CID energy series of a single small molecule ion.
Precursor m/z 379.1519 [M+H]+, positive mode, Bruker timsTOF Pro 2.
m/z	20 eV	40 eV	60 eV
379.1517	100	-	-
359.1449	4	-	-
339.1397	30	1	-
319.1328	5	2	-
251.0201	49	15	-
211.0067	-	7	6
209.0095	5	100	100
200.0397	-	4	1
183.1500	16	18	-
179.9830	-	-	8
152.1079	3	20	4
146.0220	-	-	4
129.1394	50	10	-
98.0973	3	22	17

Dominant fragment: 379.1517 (C16H23ClF3N4O+) at low energy, 209.0095 (C7H5ClF3N2+) at high energy.
Can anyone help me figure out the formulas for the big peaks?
339.1397 C16H21ClFN4O+, 251.0201 C9H7ClF3N2O+, 209.0095 C7H5ClF3N2+, 183.1500 C10H19N2O+, 152.1079 C9H14NO+, 129.1394 C7H17N2+, 98.0973 C6H12N+
Deduce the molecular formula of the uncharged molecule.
C16H22ClF3N4O
Translate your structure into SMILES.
CNCC1CCCN(C(=O)CCNc2ncc(C(F)(F)F)cc2Cl)C1
